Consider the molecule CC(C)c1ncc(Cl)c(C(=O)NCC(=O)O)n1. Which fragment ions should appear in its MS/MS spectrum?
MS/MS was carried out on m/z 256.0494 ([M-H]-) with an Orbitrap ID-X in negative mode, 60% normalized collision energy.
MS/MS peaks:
41.998 250 CNO-
105.033 124
121.076 270 C7H9N2-
133.028 53 C6H3N3O-
160.051 999 C8H6N3O-
161.059 67 C8H7N3O-
